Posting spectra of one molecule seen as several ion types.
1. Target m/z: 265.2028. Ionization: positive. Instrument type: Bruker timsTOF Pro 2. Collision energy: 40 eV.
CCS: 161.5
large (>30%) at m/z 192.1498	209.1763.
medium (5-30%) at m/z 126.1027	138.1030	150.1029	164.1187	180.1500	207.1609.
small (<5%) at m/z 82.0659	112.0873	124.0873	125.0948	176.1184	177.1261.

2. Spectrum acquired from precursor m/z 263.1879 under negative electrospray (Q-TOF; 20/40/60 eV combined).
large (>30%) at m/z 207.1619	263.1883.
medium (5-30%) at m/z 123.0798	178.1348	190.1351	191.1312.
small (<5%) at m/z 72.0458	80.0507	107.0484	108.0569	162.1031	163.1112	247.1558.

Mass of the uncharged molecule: 264.1955 from 265.2028 as [M+H]+; 264.1952 from 263.1879 as [M-H]-.
Q: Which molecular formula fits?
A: C14H24N4O
Q: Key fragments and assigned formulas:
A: from the [M-H]- precursor, 207.1619 C11H19N4-; 191.1312 C10H15N4-; 190.1351 C11H16N3-; 178.1348 C10H16N3-; 123.0798 C8H11O-
Q: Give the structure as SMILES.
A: CCC(=O)N1CCC(Cc2n[nH]c(C(C)C)n2)CC1
